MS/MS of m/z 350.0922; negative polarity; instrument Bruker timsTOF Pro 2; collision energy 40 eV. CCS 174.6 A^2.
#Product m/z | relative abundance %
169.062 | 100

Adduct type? [M-H]-
From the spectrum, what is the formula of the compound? C16H18ClN3O4
Peak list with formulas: 169.062 C7H9N2O3-
Structural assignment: CCCCN1C(=O)C(=O)N(CCC(=O)Nc2ccccc2Cl)C1=O
